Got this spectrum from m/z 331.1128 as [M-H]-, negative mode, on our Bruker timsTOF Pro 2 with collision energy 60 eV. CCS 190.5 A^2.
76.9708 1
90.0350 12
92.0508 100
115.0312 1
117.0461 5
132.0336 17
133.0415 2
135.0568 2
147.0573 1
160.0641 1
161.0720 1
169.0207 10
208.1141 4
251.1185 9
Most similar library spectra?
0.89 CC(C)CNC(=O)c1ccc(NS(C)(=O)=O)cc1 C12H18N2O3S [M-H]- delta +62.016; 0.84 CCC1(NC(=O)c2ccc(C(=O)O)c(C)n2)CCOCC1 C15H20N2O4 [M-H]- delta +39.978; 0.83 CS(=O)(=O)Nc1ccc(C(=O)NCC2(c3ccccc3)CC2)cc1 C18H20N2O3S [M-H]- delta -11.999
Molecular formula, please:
C17H20N2O3S
Q: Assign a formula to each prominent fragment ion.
132.0336 C7H4N2O-, 92.0508 C6H6N-, 90.0350 C6H4N-
Compound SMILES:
CS(=O)(=O)Nc1ccc(C(=O)NCCCc2ccccc2)cc1
Molecule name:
4-methanesulfonamido-N-(3-phenylpropyl)benzamide
